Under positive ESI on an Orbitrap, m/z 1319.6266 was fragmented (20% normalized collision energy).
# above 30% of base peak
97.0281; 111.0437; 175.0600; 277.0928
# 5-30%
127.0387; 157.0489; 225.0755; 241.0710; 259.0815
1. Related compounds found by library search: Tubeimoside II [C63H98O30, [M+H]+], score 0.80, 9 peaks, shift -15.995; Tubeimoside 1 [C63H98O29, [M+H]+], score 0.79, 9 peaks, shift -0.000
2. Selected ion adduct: [M+H]+
3. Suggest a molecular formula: C63H98O29
4. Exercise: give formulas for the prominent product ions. 175.0600 C7H11O5+, 157.0489 C7H9O4+, 127.0387 C6H7O3+, 97.0281 C5H5O2+
5. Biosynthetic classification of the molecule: Terpenoids; Triterpenoids
6. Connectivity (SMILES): CC1OC2OC3C(OCC(O)C3O)OC(=O)C34CCC(C)(C)CC3C3=CCC5C6(C)CC(O)C(OC7OC(CO)C(O)C(O)C7OC7OCC(OC(=O)CC(C)(O)CC(=O)OC1C(OC1OCC(O)C(O)C1O)C2O)C(O)C7O)C(C)(CO)C6CCC5(C)C3(C)CC4
7. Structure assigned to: Tubeimoside I
8. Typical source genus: Bolbostemma
